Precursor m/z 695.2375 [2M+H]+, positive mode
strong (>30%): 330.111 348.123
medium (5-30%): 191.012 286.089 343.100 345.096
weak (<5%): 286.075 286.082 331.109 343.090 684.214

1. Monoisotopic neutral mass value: 347.1145
2. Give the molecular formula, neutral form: C16H17F4NO3
3. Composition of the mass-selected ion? C32H35F8N2O6+
4. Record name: 2-{1-[3-fluoro-5-(trifluoromethyl)benzoyl]azepan-4-yl}acetic acid
5. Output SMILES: O=C(O)CC1CCCN(C(=O)c2cc(F)cc(C(F)(F)F)c2)CC1
6. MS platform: Bruker timsTOF Pro 2
7. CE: stepped 20/40/60 eV
8. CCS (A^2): 237.6
